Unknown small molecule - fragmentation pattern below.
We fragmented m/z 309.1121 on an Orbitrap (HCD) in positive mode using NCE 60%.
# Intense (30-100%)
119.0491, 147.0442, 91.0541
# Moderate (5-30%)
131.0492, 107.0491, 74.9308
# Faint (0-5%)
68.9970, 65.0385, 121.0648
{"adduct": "[M+H]+", "formula": "C19H16O4", "class": "Phenylpropanoids and polyketides > Diarylheptanoids > Linear diarylheptanoids", "np_class": "Shikimates and Phenylpropanoids; Diarylheptanoids", "groups": "ketone; phenol; benzene ring", "smiles": "O=C(C=Cc1ccc(O)cc1)CC(=O)C=Cc1ccc(O)cc1", "name": "Bisdemethoxycurcumin", "reported_from": "Curcuma longa, Curcuma zedoaria and 8 more"}
